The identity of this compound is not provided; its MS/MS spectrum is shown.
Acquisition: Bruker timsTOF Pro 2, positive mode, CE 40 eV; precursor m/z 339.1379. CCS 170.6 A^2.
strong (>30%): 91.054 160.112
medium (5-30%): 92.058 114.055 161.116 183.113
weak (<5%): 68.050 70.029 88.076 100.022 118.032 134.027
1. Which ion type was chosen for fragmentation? [M+H]+
2. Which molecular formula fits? C16H22N2O4S
3. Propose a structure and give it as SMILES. O=C(C1CCCN1S(=O)(=O)Cc1ccccc1)N1CCOCC1
